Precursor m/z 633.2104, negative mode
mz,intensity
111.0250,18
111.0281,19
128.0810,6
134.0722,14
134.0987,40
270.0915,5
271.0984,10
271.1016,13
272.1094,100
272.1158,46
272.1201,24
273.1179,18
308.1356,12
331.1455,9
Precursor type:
[2M-H]-
What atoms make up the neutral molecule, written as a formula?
C17H19NO3S
SMILES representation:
CC(C)(C(=O)O)c1ccc(NC(=O)CCc2ccsc2)cc1
Instrument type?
Bruker timsTOF Pro 2
Collision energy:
60 eV
CCS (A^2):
245.1
